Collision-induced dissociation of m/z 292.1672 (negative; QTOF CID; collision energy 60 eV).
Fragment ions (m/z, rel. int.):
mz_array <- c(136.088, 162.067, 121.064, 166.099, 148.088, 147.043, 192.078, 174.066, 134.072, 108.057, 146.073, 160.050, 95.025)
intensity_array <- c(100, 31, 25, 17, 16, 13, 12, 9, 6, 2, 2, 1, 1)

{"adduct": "[M-H]-", "precursor_ion": "C15H22N3O3-", "fragments": "192.078 C9H10N3O2-; 174.066 C9H8N3O-; 166.099 C8H12N3O-; 162.067 C8H8N3O-; 148.088 C8H10N3-; 136.088 C7H10N3-; 134.072 C7H8N3-", "formula": "C15H23N3O3", "groups": "amide, pyrazole", "smiles": "CCOC1CC(C(=O)Nc2cc(C3CCOCC3)[nH]n2)C1"}
